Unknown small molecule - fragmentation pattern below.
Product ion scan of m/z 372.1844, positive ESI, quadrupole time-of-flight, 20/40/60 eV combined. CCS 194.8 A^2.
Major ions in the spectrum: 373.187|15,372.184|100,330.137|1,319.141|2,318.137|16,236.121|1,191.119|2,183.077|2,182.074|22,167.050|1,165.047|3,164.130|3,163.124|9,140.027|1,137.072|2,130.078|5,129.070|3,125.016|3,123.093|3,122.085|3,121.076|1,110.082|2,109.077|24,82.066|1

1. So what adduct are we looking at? [M+H]+
2. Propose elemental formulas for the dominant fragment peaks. 318.137 C17H21ClN3O+; 182.074 C10H13ClN+; 163.124 C10H15N2+; 130.078 C10H10+; 125.016 C7H6Cl+; 122.085 C7H10N2+; 109.077 C6H9N2+
3. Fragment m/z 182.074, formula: C10H13ClN+
4. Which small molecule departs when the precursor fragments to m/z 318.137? C4H6
5. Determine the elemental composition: C21H26ClN3O
6. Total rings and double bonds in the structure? 10
7. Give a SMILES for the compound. Cc1nn(CC2CC2)c(C)c1CC(=O)NC1(c2ccc(Cl)cc2)CC1C
